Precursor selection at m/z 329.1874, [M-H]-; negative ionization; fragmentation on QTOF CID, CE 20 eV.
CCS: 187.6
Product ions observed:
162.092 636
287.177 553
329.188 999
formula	C19H26N2O3
smiles	CC(=O)NC1(C(=O)NC2COc3c2ccc(C)c3C)CCCCC1
